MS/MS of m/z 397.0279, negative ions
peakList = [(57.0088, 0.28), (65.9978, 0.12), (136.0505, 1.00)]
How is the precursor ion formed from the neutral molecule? [M+Cl]-
Possible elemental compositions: C10H20Cl2N4O4S (+0.7 ppm), C16H12ClFN4O3 (+0.8 ppm), C19H13F3O2S (-0.9 ppm), C14H16F2N2O3S2 (+4.0 ppm), C12H5F3N10O (-4.1 ppm); 73 CHNOPSFCl formulas within 5 ppm
Anyone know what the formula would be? C16H12ClFN4O3
The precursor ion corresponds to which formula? C16H12Cl2FN4O3-
Write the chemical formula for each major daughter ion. 57.0088 CHN2O-
Compound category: Phenylpyrrolidines
Identify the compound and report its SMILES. O=C(NNC1CC(=O)N(c2ccc(F)c(Cl)c2)C1=O)c1ccncc1
Instrument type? Orbitrap ID-X
Energy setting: 60% (normalized)
